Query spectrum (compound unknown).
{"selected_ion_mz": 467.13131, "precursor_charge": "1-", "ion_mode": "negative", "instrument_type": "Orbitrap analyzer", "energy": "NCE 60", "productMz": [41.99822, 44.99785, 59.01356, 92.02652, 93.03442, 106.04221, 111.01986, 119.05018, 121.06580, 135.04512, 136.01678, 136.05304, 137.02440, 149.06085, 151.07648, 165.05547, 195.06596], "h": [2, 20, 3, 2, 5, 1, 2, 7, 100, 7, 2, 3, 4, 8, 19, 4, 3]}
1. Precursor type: [M+HCOO]-
2. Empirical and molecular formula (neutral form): C19H22N2O9
3. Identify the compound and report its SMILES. COc1cc(C)c(C(=O)OC2C(O)C(CO)OC2n2ccc(=O)[nH]c2=O)c(OC)c1
4. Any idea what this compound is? kipukasin E
5. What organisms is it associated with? Aspergillus versicolor
